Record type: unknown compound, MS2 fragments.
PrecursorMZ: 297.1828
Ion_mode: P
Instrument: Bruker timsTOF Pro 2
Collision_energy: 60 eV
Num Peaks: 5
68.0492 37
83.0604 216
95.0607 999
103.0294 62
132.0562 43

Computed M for [M+H]+: 297.1828 - 1.0073 = 296.1755
For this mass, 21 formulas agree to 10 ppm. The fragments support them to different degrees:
C13H21FN6O -1.9 ppm, 100%
C16H20N6 +2.0 ppm, 100%
C13H24N6S -9.4 ppm, 100%
Equal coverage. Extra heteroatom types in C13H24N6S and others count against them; C16H20N6 stands (+2.0 ppm, RDBE 10).
Main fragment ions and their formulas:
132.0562 C7H6N3+, loss of C9H15N3
103.0294 C6H3N2+, loss of C10H18N4
95.0607 C5H7N2+, loss of C11H14N4
83.0604 C4H7N2+, loss of C12H14N4
68.0492 C4H6N+, loss of C12H15N5
Here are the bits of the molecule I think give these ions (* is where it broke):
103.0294 *c1ccc(C#N)cn1
95.0607 *Cc1cncn1C
83.0604 *c1cncn1C
Structure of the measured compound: 6-(4-{[(1-methyl-1H-imidazol-5-yl)methyl]amino}piperidin-1-yl)pyridine-3-carbonitrile, C16H20N6, Cn1cncc1CNC1CCN(c2ccc(C#N)cn2)CC1.
